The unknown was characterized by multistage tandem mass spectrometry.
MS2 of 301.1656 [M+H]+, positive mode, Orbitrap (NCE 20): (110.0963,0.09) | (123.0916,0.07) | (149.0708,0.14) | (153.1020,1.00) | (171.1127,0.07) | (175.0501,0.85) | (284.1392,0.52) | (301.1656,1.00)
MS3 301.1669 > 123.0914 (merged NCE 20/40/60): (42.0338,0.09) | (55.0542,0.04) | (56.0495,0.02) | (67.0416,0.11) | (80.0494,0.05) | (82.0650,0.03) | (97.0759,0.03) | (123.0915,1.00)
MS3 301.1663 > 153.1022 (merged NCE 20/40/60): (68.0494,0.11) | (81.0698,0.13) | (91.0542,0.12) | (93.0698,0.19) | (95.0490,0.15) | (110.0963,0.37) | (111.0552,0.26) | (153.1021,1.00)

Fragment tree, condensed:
C16H21N4O2+ -(C9H10N2O2)-> C7H11N2+
C16H21N4O2+ -(C8H8N2O)-> C8H13N2O+
State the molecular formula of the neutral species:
C16H20N4O2
Propose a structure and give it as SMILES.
Cn1cc(-c2ccoc2C(=O)N2CC3CCCC3(N)C2)cn1
